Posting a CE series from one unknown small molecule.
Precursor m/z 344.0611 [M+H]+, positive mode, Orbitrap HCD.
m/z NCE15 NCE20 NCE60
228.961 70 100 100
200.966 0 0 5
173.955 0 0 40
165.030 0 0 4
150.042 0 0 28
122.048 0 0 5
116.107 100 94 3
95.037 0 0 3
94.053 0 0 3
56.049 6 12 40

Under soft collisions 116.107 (C6H14NO+) leads; under hard collisions 228.961 (C7H6BrN2O2+) leads.
FORMULA	C13H18BrN3O3
SMILES	CC(C)OC1CN(C(=O)Nc2cn(C)cc(Br)c2=O)C1
NAME	N-(5-bromo-1-methyl-4-oxo-1,4-dihydropyridin-3-yl)-3-(propan-2-yloxy)azetidine-1-carboxamide
